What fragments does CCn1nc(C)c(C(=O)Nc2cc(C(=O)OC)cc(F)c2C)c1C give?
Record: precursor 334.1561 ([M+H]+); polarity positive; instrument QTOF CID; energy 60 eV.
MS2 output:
strong (>30%): 122.041 [C7H5FN+] 178.030 [C9H5FNO2+] 123.056 [C6H7N2O+] 95.030
medium (5-30%): 102.034 [C7H4N+] 97.076 [C5H9N2+]
weak (<5%): 75.023 151.087 [C8H11N2O+] 82.029 130.040 [C7H4N3+]
